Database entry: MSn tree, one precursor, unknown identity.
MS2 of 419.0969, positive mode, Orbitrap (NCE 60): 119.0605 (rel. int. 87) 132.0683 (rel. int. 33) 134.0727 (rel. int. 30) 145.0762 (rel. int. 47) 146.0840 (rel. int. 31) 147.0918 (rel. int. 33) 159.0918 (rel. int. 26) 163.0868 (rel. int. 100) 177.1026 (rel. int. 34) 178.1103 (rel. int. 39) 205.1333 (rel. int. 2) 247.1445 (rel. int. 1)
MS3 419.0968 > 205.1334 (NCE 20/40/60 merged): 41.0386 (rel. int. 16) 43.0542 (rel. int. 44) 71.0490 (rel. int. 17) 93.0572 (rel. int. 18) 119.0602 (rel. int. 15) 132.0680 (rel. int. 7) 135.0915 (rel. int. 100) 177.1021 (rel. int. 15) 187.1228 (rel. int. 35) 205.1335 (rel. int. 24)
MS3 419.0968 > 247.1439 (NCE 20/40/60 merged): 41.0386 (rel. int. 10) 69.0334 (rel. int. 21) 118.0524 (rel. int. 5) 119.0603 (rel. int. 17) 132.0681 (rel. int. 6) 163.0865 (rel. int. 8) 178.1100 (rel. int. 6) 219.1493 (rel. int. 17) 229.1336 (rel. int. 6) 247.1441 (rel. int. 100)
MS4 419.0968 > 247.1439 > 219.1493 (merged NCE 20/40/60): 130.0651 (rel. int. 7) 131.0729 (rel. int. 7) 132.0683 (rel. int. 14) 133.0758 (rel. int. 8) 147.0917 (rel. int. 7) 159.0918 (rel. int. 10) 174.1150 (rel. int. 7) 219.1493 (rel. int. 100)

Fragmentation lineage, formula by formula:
C20H24BrN2O3+ -(C8H7BrO2)-> C12H17N2O+
C20H24BrN2O3+ -(C6H5BrO)-> C14H19N2O2+ -(CO)-> C13H19N2O+
Adduct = [M+H]+
Formula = C20H23BrN2O3
Smiles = CC(C)(Oc1ccc(Br)cc1)C(=O)Nc1ccccc1N1CCOCC1
Name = 2-(4-bromophenoxy)-2-methyl-N-(2-morpholin-4-ylphenyl)propanamide
